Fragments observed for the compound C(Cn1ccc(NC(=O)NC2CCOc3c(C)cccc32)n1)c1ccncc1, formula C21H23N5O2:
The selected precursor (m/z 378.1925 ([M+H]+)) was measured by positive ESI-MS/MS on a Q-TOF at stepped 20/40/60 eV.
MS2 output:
Intense (> 30 %) | 106.066 [C7H8N+]; 119.086 [C9H11+]; 147.081 [C10H11O+]
Moderate (5–30 %) | 91.055 [C7H7+]; 117.071 [C9H9+]; 232.120 [C11H14N5O+]
Faint (≤ 5 %) | 110.036 [C4H4N3O+]; 127.062 [C4H7N4O+]; 129.071 [C10H9+]; 132.058
CCS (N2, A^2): 181.2
